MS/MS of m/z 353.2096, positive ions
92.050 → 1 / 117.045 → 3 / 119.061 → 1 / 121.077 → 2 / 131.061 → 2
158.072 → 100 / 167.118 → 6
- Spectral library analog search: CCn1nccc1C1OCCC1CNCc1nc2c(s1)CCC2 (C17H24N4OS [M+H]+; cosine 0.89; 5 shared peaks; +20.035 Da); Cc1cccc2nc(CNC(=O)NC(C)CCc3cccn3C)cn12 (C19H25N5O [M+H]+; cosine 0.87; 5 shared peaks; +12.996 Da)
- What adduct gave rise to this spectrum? [M+H]+
- Identify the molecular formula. C19H24N6O
- Ion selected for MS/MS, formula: C19H25N6O+
- Assign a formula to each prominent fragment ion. 167.118 C9H15N2O+; 158.072 C9H8N3+; 117.045 C7H5N2+
- Top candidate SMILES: Cn1nccc1C1OCCCC1CNC(c1ccccn1)c1ncc[nH]1
- MS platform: Bruker timsTOF Pro 2
- Energy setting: 40 eV
- CCS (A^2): 182.3
